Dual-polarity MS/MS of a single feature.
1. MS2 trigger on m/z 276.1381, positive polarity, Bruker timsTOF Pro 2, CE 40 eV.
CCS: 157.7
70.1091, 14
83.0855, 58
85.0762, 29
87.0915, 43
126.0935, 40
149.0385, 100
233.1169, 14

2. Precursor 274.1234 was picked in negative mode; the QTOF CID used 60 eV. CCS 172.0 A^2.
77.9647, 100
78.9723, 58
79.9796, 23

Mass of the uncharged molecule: 275.1308 from 276.1381 as [M+H]+; 275.1307 from 274.1234 as [M-H]-.
Which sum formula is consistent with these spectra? C11H21N3O3S. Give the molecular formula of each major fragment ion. from the [M+H]+ precursor, 149.0385 C4H9N2O2S+, 87.0915 C4H11N2+, 85.0762 C4H9N2+, 83.0855 C6H11+. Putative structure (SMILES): CC(C)(C(=O)N1CCN(S(N)(=O)=O)CC1)C1CC1.
